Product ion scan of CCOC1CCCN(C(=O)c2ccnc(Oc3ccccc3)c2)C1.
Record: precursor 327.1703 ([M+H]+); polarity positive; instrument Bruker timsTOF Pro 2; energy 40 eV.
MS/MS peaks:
327.1715, 0.82 (C19H23N2O3+) / 299.1401, 0.03 (C17H19N2O3+) / 281.1294, 0.15 (C17H17N2O2+) / 253.1346, 0.04 (C16H17N2O+) / 253.0984, 0.06 (C15H13N2O2+) / 227.0830, 0.04 (C13H11N2O2+) / 215.0827, 0.03 (C12H11N2O2+) / 200.0710, 0.12 (C12H10NO2+) / 198.0558, 0.63 (C12H8NO2+) / 172.0769, 0.64 (C11H10NO+) / 170.0608, 1.00 (C11H8NO+) / 142.0663, 0.38 (C10H8N+) / 128.0715, 0.06 (C6H10NO2+) / 122.0251, 0.03 (C6H4NO2+) / 115.0553, 0.13 / 106.0297, 0.09 (C6H4NO+) / 104.0504, 0.19 (C7H6N+) / 84.0817, 0.05 (C5H10N+) / 82.0661, 0.04 (C5H8N+) / 78.0350, 0.03 (C5H4N+)
CCS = 179.5
